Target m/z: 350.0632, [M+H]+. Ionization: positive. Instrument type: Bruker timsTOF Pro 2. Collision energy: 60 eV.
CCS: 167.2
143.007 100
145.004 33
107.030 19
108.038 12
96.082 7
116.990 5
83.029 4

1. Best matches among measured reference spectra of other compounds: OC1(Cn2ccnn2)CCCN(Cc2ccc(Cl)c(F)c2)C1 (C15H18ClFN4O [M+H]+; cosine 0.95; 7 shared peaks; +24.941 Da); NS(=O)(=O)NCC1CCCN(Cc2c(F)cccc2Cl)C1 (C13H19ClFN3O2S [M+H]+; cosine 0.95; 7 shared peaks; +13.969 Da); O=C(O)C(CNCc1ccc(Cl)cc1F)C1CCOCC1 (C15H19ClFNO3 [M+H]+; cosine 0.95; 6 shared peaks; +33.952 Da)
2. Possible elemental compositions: C14H17ClFNO4S (+2.4 ppm), C10H15F3NO7P (+6.0 ppm), C15H18ClF2NS2 (+6.3 ppm), C12H11N7O4S (-9.7 ppm); 106 CHNOPSFCl formulas within 10 ppm
3. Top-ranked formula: C14H17ClFNO4S
4. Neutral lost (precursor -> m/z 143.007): C7H13NO4S
5. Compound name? 1-[(2-chloro-6-fluorophenyl)methanesulfonyl]-3-methylpiperidine-4-carboxylic acid
6. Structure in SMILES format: CC1CN(S(=O)(=O)Cc2c(F)cccc2Cl)CCC1C(=O)O
